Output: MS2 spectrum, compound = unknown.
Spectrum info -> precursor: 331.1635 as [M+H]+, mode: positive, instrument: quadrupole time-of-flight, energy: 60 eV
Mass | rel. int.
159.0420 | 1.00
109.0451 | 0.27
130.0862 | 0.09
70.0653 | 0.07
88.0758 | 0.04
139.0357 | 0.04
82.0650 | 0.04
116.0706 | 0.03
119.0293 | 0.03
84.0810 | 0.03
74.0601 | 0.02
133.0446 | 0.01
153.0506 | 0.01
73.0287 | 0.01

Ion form [M+H]+; neutral M computed as 331.1635 - 1.0073 = 330.1562.
44 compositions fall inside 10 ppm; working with C16H21F3N2O2 (+2.2 ppm; RDBE 6).
Fragment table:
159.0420 C8H6F3+, loss of C8H16N2O2
139.0357 C8H5F2+, loss of C8H17FN2O2
130.0862 C6H12NO2+, loss of C10H10F3N
109.0451 C7H6F+, loss of C9H16F2N2O2
88.0758 C4H10NO+, loss of C12H12F3NO
82.0650 C5H8N+, loss of C11H14F3NO2
70.0653 C4H8N+, loss of C12H14F3NO2
Which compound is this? 3-(4-{[4-(trifluoromethyl)phenyl]methyl}-1,4-diazepan-1-yl)propanoic acid, C16H21F3N2O2, SMILES O=C(O)CCN1CCCN(Cc2ccc(C(F)(F)F)cc2)CC1.
